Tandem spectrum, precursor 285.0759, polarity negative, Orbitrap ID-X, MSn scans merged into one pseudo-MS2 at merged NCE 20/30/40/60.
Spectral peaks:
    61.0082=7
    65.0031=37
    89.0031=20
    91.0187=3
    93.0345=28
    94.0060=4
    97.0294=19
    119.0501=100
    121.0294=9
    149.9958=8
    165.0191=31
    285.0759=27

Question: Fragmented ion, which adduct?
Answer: [M-H]-
Question: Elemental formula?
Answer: C16H14O5
Question: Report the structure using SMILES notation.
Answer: COc1cc(O)c2c(c1)OC(c1ccc(O)cc1)CC2=O
Question: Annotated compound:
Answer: Sakuranetin
Question: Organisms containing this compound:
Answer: Piper crassinervium, Populus tremuloides, Artemisia campestris, Dodonaea viscosa and 51 more
